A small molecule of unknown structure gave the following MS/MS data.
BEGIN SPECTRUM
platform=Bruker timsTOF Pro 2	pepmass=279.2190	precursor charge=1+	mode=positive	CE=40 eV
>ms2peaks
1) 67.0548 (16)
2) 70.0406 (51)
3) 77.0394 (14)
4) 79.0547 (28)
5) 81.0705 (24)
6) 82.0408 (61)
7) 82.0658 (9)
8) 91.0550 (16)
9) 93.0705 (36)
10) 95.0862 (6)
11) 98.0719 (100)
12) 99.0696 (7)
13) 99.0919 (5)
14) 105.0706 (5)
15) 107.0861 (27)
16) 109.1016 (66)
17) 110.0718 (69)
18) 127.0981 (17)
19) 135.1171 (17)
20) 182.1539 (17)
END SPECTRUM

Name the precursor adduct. [M+H]+. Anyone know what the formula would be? C15H26N4O. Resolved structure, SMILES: CCn1nncc1CNC1CCC2(CCOCC2)CC1.
